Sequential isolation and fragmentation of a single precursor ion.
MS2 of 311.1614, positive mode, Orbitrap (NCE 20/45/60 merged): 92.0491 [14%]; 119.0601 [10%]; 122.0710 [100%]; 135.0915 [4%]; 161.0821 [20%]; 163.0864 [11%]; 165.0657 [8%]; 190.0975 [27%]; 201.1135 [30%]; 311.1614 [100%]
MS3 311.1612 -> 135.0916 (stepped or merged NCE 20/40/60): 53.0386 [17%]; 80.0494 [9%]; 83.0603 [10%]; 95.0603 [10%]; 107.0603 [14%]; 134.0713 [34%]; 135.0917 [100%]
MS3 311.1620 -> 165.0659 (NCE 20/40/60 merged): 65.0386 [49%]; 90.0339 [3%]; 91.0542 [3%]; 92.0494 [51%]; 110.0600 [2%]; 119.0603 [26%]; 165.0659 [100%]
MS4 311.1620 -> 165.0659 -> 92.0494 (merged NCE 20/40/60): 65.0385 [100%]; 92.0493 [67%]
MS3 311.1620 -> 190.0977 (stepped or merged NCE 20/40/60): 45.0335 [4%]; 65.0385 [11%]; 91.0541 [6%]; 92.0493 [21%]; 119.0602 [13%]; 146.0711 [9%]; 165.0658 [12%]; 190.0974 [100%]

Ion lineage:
C16H19N6O+ -(C8H8N4O)-> C8H11N2+
C16H19N6O+ -(C6H7N3)-> C10H12N3O+
1. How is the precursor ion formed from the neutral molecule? [M+H]+
2. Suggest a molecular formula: C16H18N6O
3. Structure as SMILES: O=C(c1cc2c(nn1)CCC2)N1CCN(c2ncccn2)CC1
